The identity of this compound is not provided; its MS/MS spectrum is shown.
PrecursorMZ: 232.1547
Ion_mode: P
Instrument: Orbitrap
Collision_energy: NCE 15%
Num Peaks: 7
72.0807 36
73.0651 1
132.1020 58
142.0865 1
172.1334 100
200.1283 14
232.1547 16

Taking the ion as [M+H]+, the neutral mass is 232.1547 - 1.0073 = 231.1474 Da.
We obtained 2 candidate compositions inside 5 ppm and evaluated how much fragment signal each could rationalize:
C11H21NO4 +1.6 ppm, 100%
C12H17N5 -4.2 ppm, 17%
Peak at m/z 172.1334: consistent with C9H18NO2+ from C11H21NO4, impossible for C12H17N5.
C11H21NO4 explains the most fragment signal, so it is taken as the formula (+1.6 ppm, 2 rings plus double bonds).
Interpretation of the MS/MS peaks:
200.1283 C10H18NO3+, loss of methanol (CH4O)
172.1334 C9H18NO2+, loss of C2H4O2
132.1020 C6H14NO2+, loss of C5H8O2
72.0807 C4H10N+, loss of C7H12O4; valine immonium
Best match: COC(=O)C(NC(=O)C(O)C(C)C)C(C)C [C11H21NO4]
